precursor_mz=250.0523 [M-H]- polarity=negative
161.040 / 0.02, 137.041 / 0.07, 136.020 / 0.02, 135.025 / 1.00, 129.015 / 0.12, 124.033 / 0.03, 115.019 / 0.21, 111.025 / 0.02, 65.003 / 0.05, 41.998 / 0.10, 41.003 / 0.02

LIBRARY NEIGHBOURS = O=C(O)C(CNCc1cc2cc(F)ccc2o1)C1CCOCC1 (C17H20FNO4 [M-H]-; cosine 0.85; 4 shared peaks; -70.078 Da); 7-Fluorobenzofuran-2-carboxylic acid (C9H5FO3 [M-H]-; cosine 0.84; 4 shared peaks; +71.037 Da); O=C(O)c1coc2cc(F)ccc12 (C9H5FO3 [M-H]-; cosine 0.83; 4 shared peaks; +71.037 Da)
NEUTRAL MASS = 251.0594
FORMULA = C12H10FNO4
SMILES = c1c(C(=O)NC(C)C(=O)O)oc2ccc(F)cc12
INSTRUMENT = Orbitrap ID-X
COLLISION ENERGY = 60% (normalized)
